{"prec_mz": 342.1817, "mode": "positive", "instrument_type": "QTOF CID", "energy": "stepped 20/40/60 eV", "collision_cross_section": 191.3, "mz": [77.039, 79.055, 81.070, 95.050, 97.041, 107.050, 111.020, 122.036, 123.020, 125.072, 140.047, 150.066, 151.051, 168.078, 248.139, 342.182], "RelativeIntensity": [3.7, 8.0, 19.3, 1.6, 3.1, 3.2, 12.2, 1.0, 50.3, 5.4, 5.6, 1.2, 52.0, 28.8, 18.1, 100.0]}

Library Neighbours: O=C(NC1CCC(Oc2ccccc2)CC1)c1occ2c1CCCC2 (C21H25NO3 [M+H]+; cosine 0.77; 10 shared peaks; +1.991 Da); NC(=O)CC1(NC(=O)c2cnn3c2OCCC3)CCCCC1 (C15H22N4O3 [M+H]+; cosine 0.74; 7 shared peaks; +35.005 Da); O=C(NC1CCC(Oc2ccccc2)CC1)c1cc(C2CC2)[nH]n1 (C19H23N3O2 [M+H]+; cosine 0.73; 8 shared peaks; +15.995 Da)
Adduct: [M+H]+
Candidate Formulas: C11H25ClFN7O2 (+0.6 ppm), C14H26F3N3OS (-1.3 ppm), C19H23N3O3 (+1.4 ppm), C16H27ClF3NO (+3.2 ppm), C17H22F3N3O (+8.6 ppm); 43 CHNOPSFCl formulas within 10 ppm
Formula: C19H23N3O3
Fragments: 248.139 C13H18N3O2+, 168.078 C7H10N3O2+, 151.051 C7H7N2O2+, 140.047 C5H6N3O2+, 123.020 C5H3N2O2+, 111.020 C4H3N2O2+, 81.070 C6H9+, 79.055 C6H7+
Diagnostic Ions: 77.039 = phenyl
Smiles: O=C(NC1CCC(Oc2ccccc2)CC1)c1cnn2c1OCCC2
